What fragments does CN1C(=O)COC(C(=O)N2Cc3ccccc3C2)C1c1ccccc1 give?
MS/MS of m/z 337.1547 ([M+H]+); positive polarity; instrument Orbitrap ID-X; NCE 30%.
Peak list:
<mz>72.0441 100.0389 118.0647 120.0804 144.0804 146.0597 190.0858 278.1177</mz>
<intensity>3 7 4 47 3 100 2 3</intensity>
